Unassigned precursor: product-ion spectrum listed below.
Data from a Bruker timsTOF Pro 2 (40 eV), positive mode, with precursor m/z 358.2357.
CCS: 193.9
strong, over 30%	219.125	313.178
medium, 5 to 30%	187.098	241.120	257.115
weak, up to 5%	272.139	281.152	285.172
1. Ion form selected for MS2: [M+H]+
2. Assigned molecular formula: C18H27N7O
3. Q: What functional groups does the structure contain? methoxy; tertiary amine; aniline nitrogen; pyrrolidine; pyrazole; pyrimidine
4. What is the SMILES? COC1CC(CN(C)C)N(c2cc(N3CCc4[nH]ncc4C3)ncn2)C1
